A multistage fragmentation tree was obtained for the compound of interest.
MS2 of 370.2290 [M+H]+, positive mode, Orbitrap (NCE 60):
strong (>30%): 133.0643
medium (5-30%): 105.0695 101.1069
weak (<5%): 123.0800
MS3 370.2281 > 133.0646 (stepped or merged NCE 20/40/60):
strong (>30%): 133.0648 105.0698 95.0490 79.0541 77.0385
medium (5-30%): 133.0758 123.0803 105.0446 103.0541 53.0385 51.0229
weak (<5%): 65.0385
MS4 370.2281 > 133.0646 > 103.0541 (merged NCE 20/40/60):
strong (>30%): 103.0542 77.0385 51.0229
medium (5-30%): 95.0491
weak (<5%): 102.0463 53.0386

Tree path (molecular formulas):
C22H29FN3O+ -(C13H20FN3)-> C9H9O+ -(CH2O)-> C8H7+
Deduce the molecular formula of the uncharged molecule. C22H28FN3O
Structure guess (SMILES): Cc1ccc(C(=O)NCC(c2ccc(F)cc2)N2CCN(C)CC2)cc1C
